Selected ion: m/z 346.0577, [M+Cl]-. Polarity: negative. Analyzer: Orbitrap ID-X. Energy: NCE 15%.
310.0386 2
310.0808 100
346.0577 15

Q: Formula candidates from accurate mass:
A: C14H12F3N3O2 (+0.4 ppm), C15H16F2NO2P (-1.2 ppm), C19H15ClFN (+1.9 ppm), C11H13F4N3O3 (-3.2 ppm); 27 CHNOPSFCl formulas within 5 ppm
Q: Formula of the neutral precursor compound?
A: C14H12F3N3O2
Q: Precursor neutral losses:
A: ClH (hydrogen chloride) to 310.0808
Q: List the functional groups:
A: amide; methoxy; benzene ring; pyrimidine; trifluoromethyl
Q: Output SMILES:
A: COc1ncc(C(=O)NCc2ccc(C(F)(F)F)cc2)cn1
Q: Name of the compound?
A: 2-METHOXY-N-{[4-(TRIFLUOROMETHYL)PHENYL]METHYL}PYRIMIDINE-5-CARBOXAMIDE
